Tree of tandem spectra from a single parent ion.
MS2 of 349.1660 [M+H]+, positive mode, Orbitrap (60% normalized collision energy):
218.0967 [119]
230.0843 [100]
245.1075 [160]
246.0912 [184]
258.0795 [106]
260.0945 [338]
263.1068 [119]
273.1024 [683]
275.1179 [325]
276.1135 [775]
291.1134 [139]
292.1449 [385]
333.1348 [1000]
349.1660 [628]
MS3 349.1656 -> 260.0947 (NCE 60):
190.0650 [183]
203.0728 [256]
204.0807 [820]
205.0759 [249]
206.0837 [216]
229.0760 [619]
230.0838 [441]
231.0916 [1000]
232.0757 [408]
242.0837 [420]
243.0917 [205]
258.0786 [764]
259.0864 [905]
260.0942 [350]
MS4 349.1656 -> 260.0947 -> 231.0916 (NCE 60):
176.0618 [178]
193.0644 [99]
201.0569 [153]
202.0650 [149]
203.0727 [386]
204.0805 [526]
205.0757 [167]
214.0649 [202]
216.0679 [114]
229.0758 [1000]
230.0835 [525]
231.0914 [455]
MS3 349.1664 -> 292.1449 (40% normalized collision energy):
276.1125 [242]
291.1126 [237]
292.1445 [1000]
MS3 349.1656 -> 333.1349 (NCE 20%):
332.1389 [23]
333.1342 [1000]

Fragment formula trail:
C20H21N4O2+ -(C3H9N2O)-> C17H12N2O+ -(CHO)-> C16H11N2+
C20H21N4O2+ -(C2H3NO)-> C18H18N3O+
C20H21N4O2+ -(CH4)-> C19H17N4O2+
Q: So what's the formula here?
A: C20H20N4O2
Q: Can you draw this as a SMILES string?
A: CCc1c(-c2ccc(C(=O)NC)nc2)cnc(N)c1-c1ccc(O)cc1
